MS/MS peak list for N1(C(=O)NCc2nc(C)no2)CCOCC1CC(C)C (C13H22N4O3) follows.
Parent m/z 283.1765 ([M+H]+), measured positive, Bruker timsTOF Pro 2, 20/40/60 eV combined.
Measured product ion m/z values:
STRONG [30-100%]: 83.0859,114.0548,144.1392 | MEDIUM [5-30%]: 70.0298,170.1164 | WEAK [0-5%]: 72.0470,83.0266,86.0600,99.0545,116.0621,121.0639,140.0448,171.0855,247.1072,283.1719
CCS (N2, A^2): 167.9
